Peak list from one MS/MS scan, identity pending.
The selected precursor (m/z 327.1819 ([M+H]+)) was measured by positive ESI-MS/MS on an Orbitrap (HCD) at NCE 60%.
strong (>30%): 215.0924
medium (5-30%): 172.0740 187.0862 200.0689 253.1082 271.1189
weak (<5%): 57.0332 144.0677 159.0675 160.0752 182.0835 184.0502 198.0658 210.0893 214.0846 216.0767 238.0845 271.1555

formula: C18H22N4O2
smiles: N(C(=O)CC)c1nn(CC(C)C)c2nc3ccc(OC)cc3cc12
